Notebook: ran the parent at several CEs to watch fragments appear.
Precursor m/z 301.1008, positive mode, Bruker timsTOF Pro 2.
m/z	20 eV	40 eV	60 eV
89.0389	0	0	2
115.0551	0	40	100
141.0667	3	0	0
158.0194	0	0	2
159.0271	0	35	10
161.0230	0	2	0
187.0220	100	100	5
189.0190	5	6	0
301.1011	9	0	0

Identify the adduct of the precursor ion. [M+H]+. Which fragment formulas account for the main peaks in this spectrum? 187.0220 C11H7OS+; 159.0271 C10H7S+. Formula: C16H16N2O2S. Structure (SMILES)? NC(=O)C1CCN(C(=O)c2sccc2-c2ccccc2)C1.
